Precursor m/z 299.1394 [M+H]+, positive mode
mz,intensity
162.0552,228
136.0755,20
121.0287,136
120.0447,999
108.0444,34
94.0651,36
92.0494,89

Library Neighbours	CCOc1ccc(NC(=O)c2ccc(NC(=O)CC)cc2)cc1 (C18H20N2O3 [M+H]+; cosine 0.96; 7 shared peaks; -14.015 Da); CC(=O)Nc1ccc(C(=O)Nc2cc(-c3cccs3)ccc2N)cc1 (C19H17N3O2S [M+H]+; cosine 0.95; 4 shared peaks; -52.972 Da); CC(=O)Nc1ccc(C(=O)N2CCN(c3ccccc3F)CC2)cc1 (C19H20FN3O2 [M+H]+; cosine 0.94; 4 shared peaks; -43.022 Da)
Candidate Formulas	C17H18N2O3 (+1.3 ppm), C14H22ClF3O (+3.3 ppm), C16H23ClO3 (-4.9 ppm), C17H21ClF2 (+7.2 ppm); 33 CHNOPSFCl formulas within 10 ppm
Formula	C17H18N2O3
Fragments	162.0552 C9H8NO2+; 121.0287 C7H5O2+; 120.0447 C7H6NO+; 108.0444 C6H6NO+; 94.0651 C6H8N+; 92.0494 C6H6N+
Smiles	CCOc1ccc(NC(=O)c2ccc(NC(C)=O)cc2)cc1
Name	4-acetamido-N-(4-ethoxyphenyl)benzamide
Instrument	Bruker timsTOF Pro 2
Collision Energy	40 eV
Ccs	177.2
